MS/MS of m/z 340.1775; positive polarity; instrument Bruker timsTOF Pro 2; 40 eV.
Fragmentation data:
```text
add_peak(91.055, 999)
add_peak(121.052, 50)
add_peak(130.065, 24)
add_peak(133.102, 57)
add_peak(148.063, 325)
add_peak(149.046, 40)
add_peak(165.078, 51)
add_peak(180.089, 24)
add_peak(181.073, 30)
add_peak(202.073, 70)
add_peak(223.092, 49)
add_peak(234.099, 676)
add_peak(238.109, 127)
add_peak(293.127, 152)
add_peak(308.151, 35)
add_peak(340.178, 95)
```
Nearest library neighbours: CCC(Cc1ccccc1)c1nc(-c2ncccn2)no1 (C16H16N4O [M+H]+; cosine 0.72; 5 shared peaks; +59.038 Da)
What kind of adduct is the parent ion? [M+H]+
If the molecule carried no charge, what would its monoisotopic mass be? 339.1695
Candidate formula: C18H21N5O2
Determine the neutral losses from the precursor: CH4O (methanol) to 308.151
Diagnostic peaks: 91.055 = benzyl/tropylium
Functional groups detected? methoxy, benzene ring, pyrimidine
Proposed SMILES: CCC(Cc1ccccc1)c1nc(-c2cnc(COC)nc2N)no1
Title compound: 2-(methoxymethyl)-5-[5-(1-phenylbutan-2-yl)-1,2,4-oxadiazol-3-yl]pyrimidin-4-amine
